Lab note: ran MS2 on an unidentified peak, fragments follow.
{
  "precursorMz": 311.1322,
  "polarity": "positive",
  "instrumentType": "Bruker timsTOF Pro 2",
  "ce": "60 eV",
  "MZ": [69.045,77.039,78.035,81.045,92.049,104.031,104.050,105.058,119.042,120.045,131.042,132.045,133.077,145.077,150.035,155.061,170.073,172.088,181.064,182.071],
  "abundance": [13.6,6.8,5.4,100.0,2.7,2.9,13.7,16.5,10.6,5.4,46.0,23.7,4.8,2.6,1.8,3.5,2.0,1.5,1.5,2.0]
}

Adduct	[M+H]+
Neutral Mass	310.1241
Precursor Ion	C14H17F2N4O2+
Fragments	131.042 C5H5F2N2+, 104.050 C7H6N+, 81.045 C4H5N2+
Diagnostic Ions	77.039 = phenyl
Formula	C14H16F2N4O2
Rdbe	8
Groups	amide, aniline nitrogen, benzene ring, imidazole
Smiles	CON(C)C(=O)c1ccc(NCc2nccn2C(F)F)cc1
